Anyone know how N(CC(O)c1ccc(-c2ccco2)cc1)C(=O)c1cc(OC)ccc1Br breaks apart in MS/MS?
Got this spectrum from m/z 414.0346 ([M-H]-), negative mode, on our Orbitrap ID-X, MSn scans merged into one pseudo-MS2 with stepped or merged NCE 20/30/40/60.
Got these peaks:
|mz|Relative|assignment|
|-----|-----|-----|
|414.0356|7||
|228.0657|28|C13H10NO3-|
|200.0705|21|C12H10NO2-|
|187.0390|13||
|143.0496|65|C10H7O-|
|115.0549|8|C9H7-|
|78.9181|100|Br-|
|41.9979|35|CNO-|
